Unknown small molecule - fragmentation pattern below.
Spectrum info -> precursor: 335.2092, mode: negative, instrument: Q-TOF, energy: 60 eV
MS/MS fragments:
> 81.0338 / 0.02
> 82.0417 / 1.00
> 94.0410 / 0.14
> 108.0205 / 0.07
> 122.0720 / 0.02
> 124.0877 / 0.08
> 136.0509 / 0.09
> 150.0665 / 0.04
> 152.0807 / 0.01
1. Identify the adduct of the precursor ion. [M-H]-
2. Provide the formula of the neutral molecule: C17H28N4O3
3. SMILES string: n1(CCC)[nH]ccc1=NC(=O)CN1CC(C)(C)OC2(CCOC2)C1
